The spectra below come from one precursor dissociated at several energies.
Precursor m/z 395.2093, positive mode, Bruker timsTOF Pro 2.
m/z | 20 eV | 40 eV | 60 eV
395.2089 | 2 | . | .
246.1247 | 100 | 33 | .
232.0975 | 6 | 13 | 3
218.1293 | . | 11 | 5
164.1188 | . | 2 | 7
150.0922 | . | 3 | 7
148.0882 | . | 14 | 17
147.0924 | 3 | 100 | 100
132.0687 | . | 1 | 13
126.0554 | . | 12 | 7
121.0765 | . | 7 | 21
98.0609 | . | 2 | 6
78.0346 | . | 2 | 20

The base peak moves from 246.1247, C13H16N3O2+, at the lowest energy to 147.0924, C9H11N2+, at the highest.
Adduct	[M+H]+
Fragments	246.1247 C13H16N3O2+, 232.0975 C13H14NO3+, 218.1293 C12H16N3O+, 148.0882 C8H10N3+, 147.0924 C9H11N2+, 132.0687 C8H8N2+, 126.0554 C6H8NO2+, 121.0765 C7H9N2+
Formula	C22H26N4O3
Smiles	O=C(CCC(=O)N1CCCc2cccc(O)c21)N1CCN(c2ccccn2)CC1
